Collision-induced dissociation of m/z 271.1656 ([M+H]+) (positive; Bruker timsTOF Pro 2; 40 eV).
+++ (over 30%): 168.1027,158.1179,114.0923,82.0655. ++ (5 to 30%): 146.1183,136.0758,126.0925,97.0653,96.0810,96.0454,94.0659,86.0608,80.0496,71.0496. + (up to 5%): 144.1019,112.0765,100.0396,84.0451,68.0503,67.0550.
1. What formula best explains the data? C13H22N2O4
2. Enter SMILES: COCC1CC(OC)CN1C(=O)C1CN(C(C)=O)C1
3. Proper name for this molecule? 1-{3-[(2S,4R)-4-methoxy-2-(methoxymethyl)pyrrolidine-1-carbonyl]azetidin-1-yl}ethan-1-one
